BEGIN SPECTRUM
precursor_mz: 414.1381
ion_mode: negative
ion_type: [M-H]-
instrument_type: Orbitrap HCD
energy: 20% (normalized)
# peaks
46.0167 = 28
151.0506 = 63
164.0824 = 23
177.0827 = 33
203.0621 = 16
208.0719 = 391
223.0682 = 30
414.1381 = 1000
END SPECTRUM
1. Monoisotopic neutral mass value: 415.1456
2. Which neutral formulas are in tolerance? C20H19F2N5O3 (-0.5 ppm), C17H23ClF5N3O (+1.0 ppm), C24H22N3O2P (+1.0 ppm), C10H20ClF6N9 (+4.7 ppm); 73 CHNOPSFCl formulas within 5 ppm
3. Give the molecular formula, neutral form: C20H19F2N5O3
4. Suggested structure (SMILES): Cn1c(=O)c2cc(C(=O)NC3CCN(c4ccc(F)cc4F)C3)cnc2n(C)c1=O
